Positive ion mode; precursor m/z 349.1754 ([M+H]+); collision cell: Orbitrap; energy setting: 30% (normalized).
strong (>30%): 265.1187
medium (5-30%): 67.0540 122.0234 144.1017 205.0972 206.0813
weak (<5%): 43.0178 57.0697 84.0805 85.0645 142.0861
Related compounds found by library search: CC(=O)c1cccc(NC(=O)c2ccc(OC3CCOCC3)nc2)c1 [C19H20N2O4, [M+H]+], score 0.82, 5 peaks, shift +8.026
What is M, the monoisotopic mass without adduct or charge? 348.1685
Possible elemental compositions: C18H24N2O5 (-1.1 ppm), C19H25FN2OS (+2.8 ppm), C13H27F3N2O3S (-3.8 ppm), C17H27F2O3P (+4.4 ppm), C19H20N6O (-5.0 ppm); 28 CHNOPSFCl formulas within 5 ppm
Elemental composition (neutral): C18H24N2O5
Which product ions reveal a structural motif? 84.0805 = tetrahydropyridinium (piperidine type), 57.0697 = butyl cation
Does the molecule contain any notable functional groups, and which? ester; amide; methoxy; pyridine; piperidine
Q: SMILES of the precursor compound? COC(=O)C1CCCCN1C(=O)c1ccc(OC2CCOCC2)nc1
